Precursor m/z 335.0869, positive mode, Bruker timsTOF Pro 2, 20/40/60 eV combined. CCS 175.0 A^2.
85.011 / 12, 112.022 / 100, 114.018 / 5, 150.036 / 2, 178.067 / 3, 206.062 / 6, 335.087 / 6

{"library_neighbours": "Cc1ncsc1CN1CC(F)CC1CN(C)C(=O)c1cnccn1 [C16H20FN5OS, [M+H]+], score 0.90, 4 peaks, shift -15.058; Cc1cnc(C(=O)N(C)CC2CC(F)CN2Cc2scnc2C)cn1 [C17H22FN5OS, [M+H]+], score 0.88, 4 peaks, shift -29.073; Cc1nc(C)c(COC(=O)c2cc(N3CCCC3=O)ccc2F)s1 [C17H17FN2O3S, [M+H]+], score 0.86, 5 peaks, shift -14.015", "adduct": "[M+H]+", "formula": "C16H15FN2O3S", "fragments": "206.062 C11H9FNO2+, 178.067 C10H9FNO+, 112.022 C5H6NS+", "smiles": "Cc1ncsc1COC(=O)c1cc(N2CCCC2=O)ccc1F", "name": "(4-methyl-1,3-thiazol-5-yl)methyl 2-fluoro-5-(2-oxopyrrolidin-1-yl)benzoate"}
